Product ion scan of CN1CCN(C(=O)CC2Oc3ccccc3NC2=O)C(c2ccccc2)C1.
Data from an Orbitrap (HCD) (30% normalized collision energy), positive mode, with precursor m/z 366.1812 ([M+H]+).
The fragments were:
233.0923,1.000  177.1387,0.357  190.0499,0.181  134.0963,0.164  124.0392,0.125  148.0392,0.084  366.1840,0.035  120.0444,0.031  247.1079,0.029
